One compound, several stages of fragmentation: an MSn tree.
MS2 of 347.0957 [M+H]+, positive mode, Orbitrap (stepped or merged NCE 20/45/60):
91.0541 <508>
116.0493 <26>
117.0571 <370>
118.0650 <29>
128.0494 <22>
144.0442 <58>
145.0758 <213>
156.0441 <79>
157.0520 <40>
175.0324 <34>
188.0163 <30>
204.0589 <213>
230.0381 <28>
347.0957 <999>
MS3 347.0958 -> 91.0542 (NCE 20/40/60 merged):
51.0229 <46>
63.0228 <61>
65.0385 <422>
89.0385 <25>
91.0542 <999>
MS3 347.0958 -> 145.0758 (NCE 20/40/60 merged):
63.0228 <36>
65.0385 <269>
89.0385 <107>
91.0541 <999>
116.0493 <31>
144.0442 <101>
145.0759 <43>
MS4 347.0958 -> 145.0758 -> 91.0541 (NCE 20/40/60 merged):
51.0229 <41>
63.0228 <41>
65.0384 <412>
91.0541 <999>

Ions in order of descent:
C19H15N4OS+ -(C12H8N4OS)-> C7H7+
Formula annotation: C19H14N4OS. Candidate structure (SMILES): C1Sc2nnc(Cc3ccccc3)n2N=C1c1cc2ccccc2o1.
